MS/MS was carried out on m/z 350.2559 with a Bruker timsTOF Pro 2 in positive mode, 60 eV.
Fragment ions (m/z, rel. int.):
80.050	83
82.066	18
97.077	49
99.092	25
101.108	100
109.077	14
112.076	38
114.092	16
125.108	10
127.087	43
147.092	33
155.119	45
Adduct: [M+H]+
Neutral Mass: 349.2478
Formula: C18H31N5O2
Smiles: COC1CC(c2nc(C)c(C)[nH]2)N(CCC(=O)N2CCN(C)CC2)C1
